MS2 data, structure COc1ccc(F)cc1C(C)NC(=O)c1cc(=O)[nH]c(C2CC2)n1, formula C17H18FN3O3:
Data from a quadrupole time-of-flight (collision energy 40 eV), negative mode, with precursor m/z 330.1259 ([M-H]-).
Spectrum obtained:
**major** 135.057 [C7H7N2O-]
**moderate** 66.036, 111.027 [C6H4FO-], 133.041 [C7H5N2O-], 134.049 [C7H6N2O-], 188.047, 330.126 [C17H17FN3O3-]
**minor** 152.051, 300.080 [C15H11FN3O3-]
